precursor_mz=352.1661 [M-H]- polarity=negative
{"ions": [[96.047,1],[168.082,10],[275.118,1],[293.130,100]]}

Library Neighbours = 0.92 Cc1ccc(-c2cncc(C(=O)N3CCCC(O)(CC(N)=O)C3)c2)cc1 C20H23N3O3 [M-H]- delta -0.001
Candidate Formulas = C20H23N3O3 (-1.6 ppm), C11H25FN7O3P (-1.9 ppm), C10H24FN9O2S (-6.8 ppm), C16H27N5S2 (+7.3 ppm); 47 CHNOPSFCl formulas within 10 ppm
Formula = C20H23N3O3
Groups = amide; alcohol; benzene ring; pyridine; piperidine
Smiles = Cc1cccc(-c2cncc(C(=O)N3CCCC(O)(CC(N)=O)C3)c2)c1
Name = 2-{3-hydroxy-1-[5-(3-methylphenyl)pyridine-3-carbonyl]piperidin-3-yl}acetamide
Instrument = Bruker timsTOF Pro 2
Collision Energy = 20/40/60 eV combined
Ccs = 192.2
